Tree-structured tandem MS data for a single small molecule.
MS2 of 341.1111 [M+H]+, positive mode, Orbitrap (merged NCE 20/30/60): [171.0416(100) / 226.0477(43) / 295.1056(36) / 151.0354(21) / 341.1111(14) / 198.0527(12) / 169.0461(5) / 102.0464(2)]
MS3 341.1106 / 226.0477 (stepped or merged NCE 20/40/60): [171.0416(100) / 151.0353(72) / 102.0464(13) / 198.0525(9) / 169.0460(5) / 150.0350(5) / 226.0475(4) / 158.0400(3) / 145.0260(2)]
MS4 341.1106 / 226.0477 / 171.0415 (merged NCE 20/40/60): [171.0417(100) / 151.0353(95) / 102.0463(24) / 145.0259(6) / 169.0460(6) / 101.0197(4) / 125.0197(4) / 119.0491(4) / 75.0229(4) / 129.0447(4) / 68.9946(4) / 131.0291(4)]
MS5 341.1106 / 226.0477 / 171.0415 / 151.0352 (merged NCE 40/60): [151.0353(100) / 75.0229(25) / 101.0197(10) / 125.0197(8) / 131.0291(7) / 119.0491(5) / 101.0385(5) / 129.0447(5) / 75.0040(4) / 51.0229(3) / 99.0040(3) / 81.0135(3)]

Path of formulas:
C16H16F3N2O3+, minus C5H9NO2 gives C11H7F3NO+, minus C2HNO gives C9H6F3+, minus FH gives C9H5F2+
- Which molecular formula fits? C16H15F3N2O3
- Any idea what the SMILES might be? O=C(O)C1CCCN1Cc1coc(-c2ccccc2C(F)(F)F)n1
